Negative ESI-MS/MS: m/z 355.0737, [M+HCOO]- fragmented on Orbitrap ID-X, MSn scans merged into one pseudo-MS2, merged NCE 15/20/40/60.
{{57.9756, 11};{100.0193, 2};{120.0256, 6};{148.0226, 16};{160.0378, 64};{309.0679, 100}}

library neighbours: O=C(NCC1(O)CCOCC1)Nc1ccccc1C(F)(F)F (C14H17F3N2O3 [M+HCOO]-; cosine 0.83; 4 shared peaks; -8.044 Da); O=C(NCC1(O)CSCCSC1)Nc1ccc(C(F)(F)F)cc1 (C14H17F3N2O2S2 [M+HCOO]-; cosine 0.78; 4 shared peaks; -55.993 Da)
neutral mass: 310.0752
candidate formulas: C15H13F3N2S (+1.1 ppm), C6H14ClF3N6O3 (-4.2 ppm), C12H20ClFN2S2 (+4.7 ppm); 34 CHNOPSFCl formulas within 5 ppm
formula: C15H13F3N2S
neutral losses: CH2O2 (formic acid from the adduct) to 309.0679
groups: aniline nitrogen, benzene ring, trifluoromethyl
smiles: c1ccccc1CNC(=S)Nc1cccc(C(F)(F)F)c1
